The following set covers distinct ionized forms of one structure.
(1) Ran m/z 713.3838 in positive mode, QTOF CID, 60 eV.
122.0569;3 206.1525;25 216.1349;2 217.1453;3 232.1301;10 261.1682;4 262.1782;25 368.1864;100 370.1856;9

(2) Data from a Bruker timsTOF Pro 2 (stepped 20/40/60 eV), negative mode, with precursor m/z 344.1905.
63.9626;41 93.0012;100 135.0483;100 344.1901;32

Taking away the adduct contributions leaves 345.1973 from 713.3838 as [2M+Na]+; 345.1978 from 344.1905 as [M-H]-.
FORMULA	C17H31NO4S
FRAGMENTS	from the [2M+Na]+ precursor, 368.1864 C17H31NNaO4S+, 262.1782 C14H25NNaO2+, 232.1301 C12H19NNaO2+, 206.1525 C11H21NNaO+
NAME	N-{3-ethoxyspiro[3.5]nonan-1-yl}-2-(propane-2-sulfonyl)propanamide
SMILES	CCOC1CC(NC(=O)C(C)S(=O)(=O)C(C)C)C12CCCCC2
